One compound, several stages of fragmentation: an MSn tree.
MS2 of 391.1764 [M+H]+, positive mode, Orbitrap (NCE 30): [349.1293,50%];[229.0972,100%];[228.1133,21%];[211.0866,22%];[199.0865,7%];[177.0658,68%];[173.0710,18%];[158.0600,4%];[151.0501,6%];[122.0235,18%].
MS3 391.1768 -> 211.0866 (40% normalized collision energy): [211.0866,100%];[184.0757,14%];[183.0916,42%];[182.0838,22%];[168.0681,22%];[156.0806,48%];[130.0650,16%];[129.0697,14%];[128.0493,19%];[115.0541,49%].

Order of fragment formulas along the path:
C22H23N4O3+ -(C9H12N2O2)-> C13H11N2O+
Elemental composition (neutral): C22H22N4O3. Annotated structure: CC(C)Oc1ccc(C(=O)N2CC(n3nc(-c4ccccc4)ccc3=O)C2)cn1.
